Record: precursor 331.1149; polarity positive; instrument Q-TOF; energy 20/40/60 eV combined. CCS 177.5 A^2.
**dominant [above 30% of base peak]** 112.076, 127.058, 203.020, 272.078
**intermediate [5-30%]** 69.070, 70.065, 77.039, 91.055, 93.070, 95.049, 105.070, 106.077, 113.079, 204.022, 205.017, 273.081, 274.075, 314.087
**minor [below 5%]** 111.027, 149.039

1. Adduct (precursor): [M+H]+
2. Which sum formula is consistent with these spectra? C14H22N2O3S2
3. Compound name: 2-[1-(5-tert-butylthiophene-2-sulfonamido)cyclobutyl]acetamide
4. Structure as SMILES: CC(C)(C)c1ccc(S(=O)(=O)NC2(CC(N)=O)CCC2)s1
